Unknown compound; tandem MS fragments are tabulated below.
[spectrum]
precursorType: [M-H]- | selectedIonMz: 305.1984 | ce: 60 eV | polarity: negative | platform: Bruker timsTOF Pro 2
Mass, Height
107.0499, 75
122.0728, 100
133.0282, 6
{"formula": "C16H26N4O2", "groups": "urea, pyrimidine", "smiles": "CCCN(CC1CCCCO1)C(=O)Nc1cnc(CC)nc1"}
